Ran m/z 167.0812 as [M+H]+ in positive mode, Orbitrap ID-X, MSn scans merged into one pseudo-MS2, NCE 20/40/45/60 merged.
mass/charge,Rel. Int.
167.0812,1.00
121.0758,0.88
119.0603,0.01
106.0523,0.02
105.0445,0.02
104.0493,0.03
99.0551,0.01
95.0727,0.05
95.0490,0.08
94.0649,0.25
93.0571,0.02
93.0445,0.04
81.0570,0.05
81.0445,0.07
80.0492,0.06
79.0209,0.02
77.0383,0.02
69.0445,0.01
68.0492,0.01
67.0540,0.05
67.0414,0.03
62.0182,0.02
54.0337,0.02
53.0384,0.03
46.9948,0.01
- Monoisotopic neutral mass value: 166.0742
- Which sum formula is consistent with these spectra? C8H10N2O2
- Mass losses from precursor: CH2O2 (formic acid (or H2O + CO)) to 121.0758
- Rings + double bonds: 5
- Identify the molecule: 4,5,6,7-tetrahydro-1H-indazole-4-carboxylic acid
- Annotation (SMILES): O=C(O)C1CCCc2[nH]ncc21
